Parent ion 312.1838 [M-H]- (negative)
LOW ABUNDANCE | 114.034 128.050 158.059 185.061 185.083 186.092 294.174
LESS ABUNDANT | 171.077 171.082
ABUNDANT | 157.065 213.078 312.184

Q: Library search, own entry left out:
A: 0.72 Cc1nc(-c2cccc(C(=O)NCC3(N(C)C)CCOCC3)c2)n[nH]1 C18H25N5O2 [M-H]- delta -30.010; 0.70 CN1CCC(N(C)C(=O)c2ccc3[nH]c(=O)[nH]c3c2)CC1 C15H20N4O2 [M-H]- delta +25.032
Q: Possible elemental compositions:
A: C17H23N5O (+2.6 ppm), C16H27NO5 (+6.9 ppm), C14H29F2NO2S (+7.6 ppm); 16 CHNOPSFCl formulas within 10 ppm
Q: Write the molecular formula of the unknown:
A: C17H23N5O
Q: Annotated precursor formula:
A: C17H22N5O-
Q: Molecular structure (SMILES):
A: Cc1nnc(-c2ccc(C(=O)N3CCCC(C)C3CN)cc2)[nH]1
Q: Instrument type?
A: Bruker timsTOF Pro 2
Q: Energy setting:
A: 40 eV
Q: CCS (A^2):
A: 192.0
